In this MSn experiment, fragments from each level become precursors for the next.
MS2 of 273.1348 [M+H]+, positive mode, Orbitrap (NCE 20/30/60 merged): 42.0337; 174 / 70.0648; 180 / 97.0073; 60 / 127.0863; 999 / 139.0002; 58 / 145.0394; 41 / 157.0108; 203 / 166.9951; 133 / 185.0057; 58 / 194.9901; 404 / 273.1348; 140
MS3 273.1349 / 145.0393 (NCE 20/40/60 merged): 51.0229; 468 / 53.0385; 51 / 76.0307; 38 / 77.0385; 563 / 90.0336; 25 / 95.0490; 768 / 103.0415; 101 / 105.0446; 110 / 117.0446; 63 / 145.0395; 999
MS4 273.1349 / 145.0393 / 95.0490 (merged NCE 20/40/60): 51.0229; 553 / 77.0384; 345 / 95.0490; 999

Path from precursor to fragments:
C14H17N4O2+, minus C6H12N2O gives C8H5N2O+
Formula	C14H16N4O2
Smiles	CC1CN(c2nc(-c3ccccc3)no2)CC(=O)N1C
